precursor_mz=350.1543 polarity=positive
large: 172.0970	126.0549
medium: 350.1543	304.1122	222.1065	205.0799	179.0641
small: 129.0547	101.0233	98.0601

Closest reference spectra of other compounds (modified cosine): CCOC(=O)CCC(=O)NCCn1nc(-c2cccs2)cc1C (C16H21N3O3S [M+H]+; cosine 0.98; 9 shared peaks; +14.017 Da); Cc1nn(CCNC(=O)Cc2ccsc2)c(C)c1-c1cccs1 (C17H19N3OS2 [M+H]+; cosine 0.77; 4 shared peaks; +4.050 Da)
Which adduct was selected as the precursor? [M+H]+
Possible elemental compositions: C22H20FNO2 (-2.2 ppm), C17H23N3O3S (+2.9 ppm), C11H25F2N3O5S (-3.7 ppm), C15H20FN7S (-4.2 ppm); 29 CHNOPSFCl formulas within 5 ppm
From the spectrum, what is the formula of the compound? C17H23N3O3S
What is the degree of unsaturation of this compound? 8
Which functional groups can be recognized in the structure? ester, amide, thiophene, pyrazole
Proposed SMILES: CCOC(=O)CCC(=O)NCCn1nc(C)c(-c2ccsc2)c1C
MS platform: Orbitrap ID-X
Collision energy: 30% (normalized)
